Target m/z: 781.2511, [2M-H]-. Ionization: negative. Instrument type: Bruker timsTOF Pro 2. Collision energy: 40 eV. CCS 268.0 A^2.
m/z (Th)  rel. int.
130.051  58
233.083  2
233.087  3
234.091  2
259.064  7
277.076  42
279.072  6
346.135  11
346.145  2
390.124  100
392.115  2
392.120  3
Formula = C19H22ClN3O4
Fragments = 259.064 C14H12ClN2O-; 130.051 C5H8NO3-
Groups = carboxylic acid; amide; benzene ring; morpholine; pyrazole; aryl chloride
Smiles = Cc1nn(-c2ccc(C)c(Cl)c2)c(C)c1CC(=O)N1CCOCC1C(=O)O
